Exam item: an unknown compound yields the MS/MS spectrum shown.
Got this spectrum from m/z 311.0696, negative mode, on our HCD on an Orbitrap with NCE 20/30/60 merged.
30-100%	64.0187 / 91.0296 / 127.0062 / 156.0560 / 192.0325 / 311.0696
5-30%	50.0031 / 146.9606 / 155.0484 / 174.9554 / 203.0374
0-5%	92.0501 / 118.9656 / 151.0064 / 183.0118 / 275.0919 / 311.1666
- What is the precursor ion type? [M-H]-
- Chemical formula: C16H13ClN4O
- Annotation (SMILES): Cc1c(C(=O)Nc2ccccc2)cnn1-c1cccnc1Cl
